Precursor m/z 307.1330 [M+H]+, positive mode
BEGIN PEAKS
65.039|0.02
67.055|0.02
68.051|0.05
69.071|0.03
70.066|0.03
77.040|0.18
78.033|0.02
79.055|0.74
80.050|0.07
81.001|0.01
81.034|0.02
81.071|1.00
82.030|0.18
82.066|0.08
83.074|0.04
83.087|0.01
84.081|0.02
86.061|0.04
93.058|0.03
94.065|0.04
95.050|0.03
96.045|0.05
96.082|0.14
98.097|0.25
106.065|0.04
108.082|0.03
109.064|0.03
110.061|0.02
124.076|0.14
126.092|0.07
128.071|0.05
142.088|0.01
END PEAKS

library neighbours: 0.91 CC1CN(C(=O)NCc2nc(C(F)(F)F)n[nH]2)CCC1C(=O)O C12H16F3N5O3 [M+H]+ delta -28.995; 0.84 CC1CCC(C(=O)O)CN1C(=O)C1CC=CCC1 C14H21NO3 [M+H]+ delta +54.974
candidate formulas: C12H20ClFN4O2 (-0.5 ppm), C12H22N2O5S (+2.6 ppm), C9H20F2N2O7 (+6.1 ppm), C18H17F3O (+8.4 ppm), C8H15F5N6O (+9.7 ppm); 43 CHNOPSFCl formulas within 10 ppm
formula: C12H22N2O5S
smiles: CC1CN(C(=O)NCC(C)S(C)(=O)=O)CCC1C(=O)O
name: 1-[(2-methanesulfonylpropyl)carbamoyl]-3-methylpiperidine-4-carboxylic acid
instrument: Bruker timsTOF Pro 2
collision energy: 60 eV
ccs: 167.8
